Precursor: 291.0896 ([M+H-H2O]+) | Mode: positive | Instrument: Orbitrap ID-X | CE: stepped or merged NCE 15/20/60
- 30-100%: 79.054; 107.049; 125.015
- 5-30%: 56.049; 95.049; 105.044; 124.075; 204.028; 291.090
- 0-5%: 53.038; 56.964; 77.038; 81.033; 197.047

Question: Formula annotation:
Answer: C15H17ClN2O3
Question: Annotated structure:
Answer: O=C(NCCC(O)c1ccco1)NCc1ccc(Cl)cc1
